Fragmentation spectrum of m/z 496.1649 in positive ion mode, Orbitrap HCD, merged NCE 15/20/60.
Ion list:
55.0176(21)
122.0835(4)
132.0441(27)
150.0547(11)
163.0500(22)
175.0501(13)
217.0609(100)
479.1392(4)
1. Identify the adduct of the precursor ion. [M+NH4]+
2. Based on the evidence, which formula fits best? C24H22N4O5S
3. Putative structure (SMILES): Cc1ccc(NC(=O)CCn2c(=O)[nH]c(=O)c3ccccc32)cc1NS(=O)(=O)c1ccccc1
